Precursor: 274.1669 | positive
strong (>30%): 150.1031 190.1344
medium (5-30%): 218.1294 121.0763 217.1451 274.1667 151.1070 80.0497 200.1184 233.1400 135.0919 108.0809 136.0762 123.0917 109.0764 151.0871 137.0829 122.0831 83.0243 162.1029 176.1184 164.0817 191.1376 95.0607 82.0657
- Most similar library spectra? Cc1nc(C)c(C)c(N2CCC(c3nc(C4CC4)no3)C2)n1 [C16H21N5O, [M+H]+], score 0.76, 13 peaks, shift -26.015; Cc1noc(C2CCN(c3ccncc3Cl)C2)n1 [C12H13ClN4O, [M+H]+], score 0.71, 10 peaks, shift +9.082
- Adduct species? [M+H]+
- Formula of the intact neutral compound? C14H19N5O
- Functional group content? pyrrolidine; pyrimidine
- Molecular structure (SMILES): Cc1noc(C2CCN(c3nc(C)nc(C)c3C)C2)n1
- Which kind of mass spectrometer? Bruker timsTOF Pro 2
- Which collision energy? 40 eV
- CCS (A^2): 166.3
